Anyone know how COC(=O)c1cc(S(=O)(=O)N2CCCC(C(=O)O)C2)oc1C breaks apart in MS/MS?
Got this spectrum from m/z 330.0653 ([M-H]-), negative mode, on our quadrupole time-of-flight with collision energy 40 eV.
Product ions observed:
   ProductMz           RA   Annotation
     94.0297           37      C5H4NO-
    123.0325           12
    138.0176           11
    139.0402          100      C7H7O3-
    139.0493           21
    153.0450           87
    166.0361            2
    286.0379            4  C11H12NO6S-
    286.0805           18
Ion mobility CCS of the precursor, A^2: 178.4
